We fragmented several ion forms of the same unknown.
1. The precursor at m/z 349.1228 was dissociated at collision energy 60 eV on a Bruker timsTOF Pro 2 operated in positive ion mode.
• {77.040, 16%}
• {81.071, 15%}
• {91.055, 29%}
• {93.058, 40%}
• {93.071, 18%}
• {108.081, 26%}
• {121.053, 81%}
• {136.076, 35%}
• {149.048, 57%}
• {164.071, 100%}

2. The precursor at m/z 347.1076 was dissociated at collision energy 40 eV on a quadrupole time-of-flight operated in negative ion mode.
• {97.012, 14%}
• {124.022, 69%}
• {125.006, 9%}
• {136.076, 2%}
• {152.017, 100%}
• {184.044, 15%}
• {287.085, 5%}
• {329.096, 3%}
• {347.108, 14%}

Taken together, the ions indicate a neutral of 348.1155 from 349.1228 as [M+H]+, 348.1149 from 347.1076 as [M-H]-.
What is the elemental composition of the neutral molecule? C17H20N2O4S. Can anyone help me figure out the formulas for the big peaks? from the [M+H]+ precursor, 164.071 C9H10NO2+; 149.048 C8H7NO2+; 136.076 C8H10NO+; 121.053 C7H7NO+; 93.058 C6H7N+. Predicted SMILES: CCc1cc(NC(=O)c2ccc(C(C)C)[nH]c2=O)sc1C(=O)OC.
